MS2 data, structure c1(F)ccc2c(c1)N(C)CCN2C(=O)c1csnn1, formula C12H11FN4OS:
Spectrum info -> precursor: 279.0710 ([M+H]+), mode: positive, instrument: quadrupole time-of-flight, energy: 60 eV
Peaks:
201.047 0.07
189.084 0.12
188.076 0.11
175.067 0.22 C10H8FN2+
174.060 0.16 C10H7FN2+
173.052 0.19 C10H6FN2+
165.083 0.56 C9H10FN2+
164.076 0.12 C9H9FN2+
161.051 0.07 C9H6FN2+
151.068 1.00 C8H8FN2+
150.060 0.20 C8H7FN2+
149.052 0.20 C8H6FN2+
148.056 0.15 C9H7FN+
145.076 0.10 C9H9N2+
137.052 0.18 C7H6FN2+
136.057 0.08 C8H7FN+
134.042 0.14
124.057 0.23 C7H7FN+
110.041 0.35 C6H5FN+
83.030 0.08
